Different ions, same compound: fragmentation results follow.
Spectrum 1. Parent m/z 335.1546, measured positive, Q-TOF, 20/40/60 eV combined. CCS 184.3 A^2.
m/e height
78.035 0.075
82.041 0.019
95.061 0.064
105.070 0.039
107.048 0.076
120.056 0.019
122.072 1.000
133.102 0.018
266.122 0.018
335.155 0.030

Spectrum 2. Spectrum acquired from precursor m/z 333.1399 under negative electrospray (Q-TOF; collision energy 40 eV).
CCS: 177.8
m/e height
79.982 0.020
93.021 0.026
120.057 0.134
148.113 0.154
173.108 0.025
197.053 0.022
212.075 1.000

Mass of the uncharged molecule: 334.1473 from 335.1546 as [M+H]+, 334.1472 from 333.1399 as [M-H]-.
1. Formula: C16H22N4O2S
2. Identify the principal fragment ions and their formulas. from the [M-H]- precursor, 212.075 C10H14NO2S-; 120.057 C6H6N3-
3. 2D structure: CCc1ccc(S(=O)(=O)NC2(c3nnc[nH]3)CCC2)cc1CC
